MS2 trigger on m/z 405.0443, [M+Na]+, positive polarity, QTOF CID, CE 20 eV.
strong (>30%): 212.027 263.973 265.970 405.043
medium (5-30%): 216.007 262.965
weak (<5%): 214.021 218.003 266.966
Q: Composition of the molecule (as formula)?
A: C20H15ClN2O2S
Q: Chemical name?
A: 3-(2-chlorophenyl)-5-{[(naphthalen-1-yl)methanesulfinyl]methyl}-1,2,4-oxadiazole
Q: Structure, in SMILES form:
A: O=S(Cc1nc(-c2ccccc2Cl)no1)Cc1cccc2ccccc12
